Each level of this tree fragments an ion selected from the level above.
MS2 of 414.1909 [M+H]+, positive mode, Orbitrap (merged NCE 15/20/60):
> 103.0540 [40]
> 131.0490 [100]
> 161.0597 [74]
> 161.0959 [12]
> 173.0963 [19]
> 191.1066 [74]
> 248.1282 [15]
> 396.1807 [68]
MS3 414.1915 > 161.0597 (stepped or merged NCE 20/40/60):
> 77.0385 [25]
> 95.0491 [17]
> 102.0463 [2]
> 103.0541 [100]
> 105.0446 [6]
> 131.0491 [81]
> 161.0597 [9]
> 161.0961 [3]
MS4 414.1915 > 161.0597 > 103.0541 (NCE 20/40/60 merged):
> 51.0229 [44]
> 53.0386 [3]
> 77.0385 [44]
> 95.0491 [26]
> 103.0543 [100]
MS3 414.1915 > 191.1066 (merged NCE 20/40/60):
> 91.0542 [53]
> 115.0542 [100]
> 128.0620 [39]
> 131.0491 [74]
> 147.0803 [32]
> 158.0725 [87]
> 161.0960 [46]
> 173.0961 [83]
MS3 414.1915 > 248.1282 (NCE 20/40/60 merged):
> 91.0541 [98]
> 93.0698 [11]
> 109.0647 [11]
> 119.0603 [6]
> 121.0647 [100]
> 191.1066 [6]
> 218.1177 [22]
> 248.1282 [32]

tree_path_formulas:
C23H28NO6+ -(C13H19NO4)-> C10H9O2+ -(C2H2O2)-> C8H7+
C23H28NO6+ -(C11H13NO4)-> C12H15O2+
C23H28NO6+ -(C9H10O3)-> C14H18NO3+
Formula: C23H27NO6
Smiles: COc1ccccc1C1(C(=O)NCCC(O)c2ccc3c(c2)OCO3)CCOCC1
